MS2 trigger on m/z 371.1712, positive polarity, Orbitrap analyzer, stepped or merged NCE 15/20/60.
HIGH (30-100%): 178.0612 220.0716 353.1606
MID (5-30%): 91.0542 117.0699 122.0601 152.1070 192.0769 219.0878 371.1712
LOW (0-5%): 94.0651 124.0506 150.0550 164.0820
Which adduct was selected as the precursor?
[M+H]+
What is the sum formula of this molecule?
C19H22N4O4
SMILES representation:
c1cccc(CC(CO)NC(=O)CCc2c(C)[nH]c3cc(=O)[nH]n3c2=O)c1
